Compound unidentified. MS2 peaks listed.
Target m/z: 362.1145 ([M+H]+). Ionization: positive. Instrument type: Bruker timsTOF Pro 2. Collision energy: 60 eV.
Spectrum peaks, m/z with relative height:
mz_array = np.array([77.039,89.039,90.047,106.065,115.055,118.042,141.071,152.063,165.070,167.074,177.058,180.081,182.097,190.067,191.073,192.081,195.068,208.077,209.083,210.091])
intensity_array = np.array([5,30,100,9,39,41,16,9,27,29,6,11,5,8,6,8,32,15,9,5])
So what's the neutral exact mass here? 361.1063
Which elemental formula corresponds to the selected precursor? C20H16N3O4+
Determine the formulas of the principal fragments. 208.077 C14H10NO+, 195.068 C13H9NO+, 167.074 C12H9N+, 90.047 C7H6+, 89.039 C7H5+
What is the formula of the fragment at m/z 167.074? C12H9N+
Product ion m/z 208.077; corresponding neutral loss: C6H6N2O3
Which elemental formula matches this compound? C20H15N3O4
Unsaturation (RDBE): 15
List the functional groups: amide; benzene ring; furan
Connectivity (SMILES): O=C(Nc1ccccc1)c1cccc(Cn2nc(-c3ccco3)oc2=O)c1
